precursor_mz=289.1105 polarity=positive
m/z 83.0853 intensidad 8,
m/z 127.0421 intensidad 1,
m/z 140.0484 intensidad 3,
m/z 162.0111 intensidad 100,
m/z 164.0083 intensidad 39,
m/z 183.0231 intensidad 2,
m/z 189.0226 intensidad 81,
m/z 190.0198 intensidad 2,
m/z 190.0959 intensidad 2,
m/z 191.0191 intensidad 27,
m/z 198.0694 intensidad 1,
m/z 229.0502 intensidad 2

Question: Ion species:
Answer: [M+H-H2O]+
Question: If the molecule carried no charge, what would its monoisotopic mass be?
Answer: 306.1135
Question: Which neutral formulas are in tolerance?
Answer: C16H19ClN2O2 (+0.9 ppm), C8H16FN8O2P (+6.5 ppm), C11H16F6N2O (-9.5 ppm); 46 CHNOPSFCl formulas within 10 ppm
Question: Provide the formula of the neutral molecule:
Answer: C16H19ClN2O2
Question: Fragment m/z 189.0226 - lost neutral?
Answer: C6H12O
Question: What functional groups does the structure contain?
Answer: amide, alcohol, benzene ring, pyridine, aryl chloride
Question: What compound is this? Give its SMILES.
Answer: CC(C)CC(CO)NC(=O)c1cc(Cl)c2ccccc2n1
Question: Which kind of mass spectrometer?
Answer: Bruker timsTOF Pro 2
Question: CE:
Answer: 40 eV
Question: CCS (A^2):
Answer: 166.4
